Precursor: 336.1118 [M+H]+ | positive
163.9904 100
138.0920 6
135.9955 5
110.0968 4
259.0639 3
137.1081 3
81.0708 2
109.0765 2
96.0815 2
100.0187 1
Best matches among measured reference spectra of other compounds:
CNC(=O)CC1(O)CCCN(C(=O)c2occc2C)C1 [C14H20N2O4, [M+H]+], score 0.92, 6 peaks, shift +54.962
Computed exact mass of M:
335.1037
Formula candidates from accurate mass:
C12H19FN3O5P (-0.3 ppm), C9H18ClN9OS (+0.5 ppm), C16H18ClN3O3 (+2.5 ppm), C13H19ClF5NO (-9.0 ppm); 74 CHNOPSFCl formulas within 10 ppm
Elemental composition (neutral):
C16H18ClN3O3
From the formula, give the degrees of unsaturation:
9
Resolved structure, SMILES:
CNC(=O)CC1(O)CCCN(C(=O)c2cc(C#N)ccc2Cl)C1
Library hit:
2-[1-(2-chloro-5-cyanobenzoyl)-3-hydroxypiperidin-3-yl]-N-methylacetamide
Instrument:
Bruker timsTOF Pro 2
Energy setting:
40 eV
Collision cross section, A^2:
177.0
